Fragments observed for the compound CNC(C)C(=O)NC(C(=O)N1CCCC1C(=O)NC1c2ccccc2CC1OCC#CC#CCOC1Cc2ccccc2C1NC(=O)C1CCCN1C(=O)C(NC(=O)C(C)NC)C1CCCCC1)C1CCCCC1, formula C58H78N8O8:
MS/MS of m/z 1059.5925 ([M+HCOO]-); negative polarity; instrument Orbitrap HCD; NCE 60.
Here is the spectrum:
113.0716 [0.49]
114.0556 [0.34]
115.0549 [0.10]
118.0658 [0.23]
130.0657 [0.47]
146.0607 [0.10]
148.0764 [0.08]
200.1077 [0.15]
217.1341 [0.23]
223.1442 [0.14]
227.1184 [1.00]
245.1287 [0.09]
